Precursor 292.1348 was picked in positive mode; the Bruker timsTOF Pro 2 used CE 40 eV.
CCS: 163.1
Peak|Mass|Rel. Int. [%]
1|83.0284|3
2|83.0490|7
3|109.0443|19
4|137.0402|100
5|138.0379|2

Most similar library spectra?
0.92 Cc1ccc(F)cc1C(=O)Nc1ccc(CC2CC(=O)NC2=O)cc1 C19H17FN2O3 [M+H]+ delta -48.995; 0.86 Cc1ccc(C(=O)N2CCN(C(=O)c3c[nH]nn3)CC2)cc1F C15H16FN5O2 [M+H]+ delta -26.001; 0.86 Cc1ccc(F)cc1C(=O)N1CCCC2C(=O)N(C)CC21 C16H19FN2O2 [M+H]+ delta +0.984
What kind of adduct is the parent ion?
[M+H-H2O]+
Elemental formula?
C16H20FNO4
Note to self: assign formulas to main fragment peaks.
137.0402 C8H6FO+; 109.0443 C7H6F+; 83.0490 C5H7O+
Structure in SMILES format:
C(CC(=O)O)N(C(=O)c1cc(C)ccc1F)C1CCOCC1
